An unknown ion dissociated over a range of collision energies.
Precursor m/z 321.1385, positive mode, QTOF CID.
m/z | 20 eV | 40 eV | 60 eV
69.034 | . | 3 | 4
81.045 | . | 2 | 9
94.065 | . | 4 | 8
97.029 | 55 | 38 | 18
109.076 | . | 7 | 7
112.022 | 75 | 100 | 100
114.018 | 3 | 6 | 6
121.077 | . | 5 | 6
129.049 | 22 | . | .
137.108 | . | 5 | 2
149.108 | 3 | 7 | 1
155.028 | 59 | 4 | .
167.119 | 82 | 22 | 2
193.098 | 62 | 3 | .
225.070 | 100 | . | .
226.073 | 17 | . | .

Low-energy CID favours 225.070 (C10H13N2O2S+), whereas high-energy CID favours 112.022 (C5H6NS+).
Adduct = [M+H]+
Formula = C15H20N4O2S
Smiles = c1(C2OCCC2C(=O)NC(C)c2nccs2)cnn(CC)c1
